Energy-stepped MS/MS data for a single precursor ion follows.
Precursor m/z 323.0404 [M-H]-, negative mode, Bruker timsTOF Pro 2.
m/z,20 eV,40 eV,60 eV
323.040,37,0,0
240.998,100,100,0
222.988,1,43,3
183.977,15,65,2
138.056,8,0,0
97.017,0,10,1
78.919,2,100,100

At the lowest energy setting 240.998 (C9H10BrN2O-) is the base peak; at the highest, 78.919 (Br-) is.
- Major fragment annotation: 240.998 C9H10BrN2O-, 222.988 C9H8BrN2-, 183.977 C7H7BrN-, 78.919 Br-
- Neutral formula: C14H17BrN2O2
- Translate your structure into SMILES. C=CCCC(=O)NCC(=O)Nc1ccc(Br)cc1C
